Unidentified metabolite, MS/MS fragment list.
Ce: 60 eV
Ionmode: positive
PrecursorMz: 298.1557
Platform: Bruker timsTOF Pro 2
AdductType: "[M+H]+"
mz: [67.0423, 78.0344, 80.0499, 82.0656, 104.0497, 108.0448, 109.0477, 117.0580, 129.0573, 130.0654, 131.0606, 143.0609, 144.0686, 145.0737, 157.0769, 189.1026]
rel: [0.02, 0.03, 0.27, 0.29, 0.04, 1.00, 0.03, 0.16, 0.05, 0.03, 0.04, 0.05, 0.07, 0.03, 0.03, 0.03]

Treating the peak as [M+H]+ leaves a neutral of 298.1557 - 1.0073 = 297.1484 Da.
22 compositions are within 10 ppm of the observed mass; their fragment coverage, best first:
C17H19N3O2 +2.3 ppm, 97%
C10H16FN9O +7.5 ppm, 97%
C14H20FN3O3 -1.5 ppm, 95%
C12H20ClN7 +5.2 ppm, 94%
C14H23N3O2S -9.0 ppm, 94%
Equal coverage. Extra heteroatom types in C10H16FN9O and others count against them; C17H19N3O2 stands (+2.3 ppm, RDBE 10).
Reading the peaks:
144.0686 C9H8N2+, loss of C8H12NO2
143.0609 C9H7N2+, loss of C8H13NO2
131.0606 C8H7N2+, loss of C9H13NO2
130.0654 C9H8N+, loss of C8H12N2O2
129.0573 C9H7N+, loss of C8H13N2O2
117.0580 C8H7N+, loss of C9H13N2O2
108.0448 C6H6NO+, loss of C11H14N2O
82.0656 C5H8N+, loss of C12H12N2O2
80.0499 C5H6N+, loss of C12H14N2O2
Interpreted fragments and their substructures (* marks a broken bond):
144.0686 *Cn1ccc2cc(N*)ccc21
143.0609 *Cn1ccc2cc(N*)ccc21
131.0606 *Nc1ccc2c(ccn2*)c1
130.0654 *Cn1ccc2cc(*)ccc21
Output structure COCCn1ccc2cc(NC(=O)c3cccn3C)ccc21, formula C17H19N3O2.
